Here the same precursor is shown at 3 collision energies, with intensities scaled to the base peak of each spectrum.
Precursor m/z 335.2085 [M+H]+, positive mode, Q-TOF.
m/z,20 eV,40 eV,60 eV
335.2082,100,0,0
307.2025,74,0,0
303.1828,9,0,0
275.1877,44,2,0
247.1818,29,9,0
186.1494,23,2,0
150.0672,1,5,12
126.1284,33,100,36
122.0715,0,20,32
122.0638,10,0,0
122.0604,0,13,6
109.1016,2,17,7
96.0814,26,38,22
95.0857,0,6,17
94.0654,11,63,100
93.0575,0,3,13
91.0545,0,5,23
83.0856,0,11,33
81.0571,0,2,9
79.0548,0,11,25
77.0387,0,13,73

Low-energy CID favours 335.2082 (C17H27N4O3+), whereas high-energy CID favours 94.0654 (C6H8N+).
FRAGMENTS: 275.1877 C15H23N4O+; 186.1494 C10H20NO2+; 150.0672 C7H8N3O+; 126.1284 C8H16N+; 122.0715 C6H8N3+; 122.0604 C7H8NO+; 109.1016 C8H13+; 96.0814 C6H10N+
FORMULA: C17H26N4O3
SMILES: COC(=O)C(CC1CCCCC1)NC(=O)C1CCc2[nH]nnc2C1
NAME: methyl 3-cyclohexyl-2-[(4,5,6,7-tetrahydro-1H-1,2,3-benzotriazol-5-yl)formamido]propanoate
